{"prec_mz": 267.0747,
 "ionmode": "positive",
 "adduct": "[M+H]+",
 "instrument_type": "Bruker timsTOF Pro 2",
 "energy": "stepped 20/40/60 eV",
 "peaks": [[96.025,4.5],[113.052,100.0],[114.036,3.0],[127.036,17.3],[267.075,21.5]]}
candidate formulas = C9H11N6O2P (-2.6 ppm), C13H9F3N2O (+2.7 ppm), C15H10N2O3 (-6.5 ppm), C16H8F2N2 (+7.0 ppm); 33 CHNOPSFCl formulas within 10 ppm
formula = C13H9F3N2O
smiles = O=C(Cc1cc(F)ccc1F)Nc1ccncc1F
